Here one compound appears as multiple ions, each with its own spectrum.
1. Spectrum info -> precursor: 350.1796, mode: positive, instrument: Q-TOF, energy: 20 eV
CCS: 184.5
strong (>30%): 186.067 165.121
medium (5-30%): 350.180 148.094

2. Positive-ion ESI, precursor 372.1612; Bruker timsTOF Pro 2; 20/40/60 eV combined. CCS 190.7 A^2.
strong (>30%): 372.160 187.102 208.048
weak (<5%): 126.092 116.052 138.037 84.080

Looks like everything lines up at 349.1723 from 350.1796 as [M+H]+; 349.1720 from 372.1612 as [M+Na]+ neutral.
formula: C17H21F2N5O
fragments: from the [M+Na]+ precursor, 208.048 C10H7N3NaO+, 187.102 C7H14F2N2Na+, 126.092 C7H12NO+
smiles: O=C(Nc1ccn(-c2ccccc2)n1)NC1CCN(CC(F)F)CC1
